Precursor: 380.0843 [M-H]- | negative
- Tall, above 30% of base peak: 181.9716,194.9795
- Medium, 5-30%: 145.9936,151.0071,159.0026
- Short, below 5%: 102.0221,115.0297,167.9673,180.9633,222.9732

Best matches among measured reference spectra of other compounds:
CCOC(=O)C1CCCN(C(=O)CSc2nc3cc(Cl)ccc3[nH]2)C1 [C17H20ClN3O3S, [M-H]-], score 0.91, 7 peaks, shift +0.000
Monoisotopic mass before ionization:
381.0914
Write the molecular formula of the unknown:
C17H20ClN3O3S
Proposed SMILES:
O=C(CSc1nc2ccc(Cl)cc2[nH]1)N1CCC(C(=O)OCC)CC1
MS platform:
Bruker timsTOF Pro 2
Energy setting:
60 eV
Collision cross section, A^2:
187.9
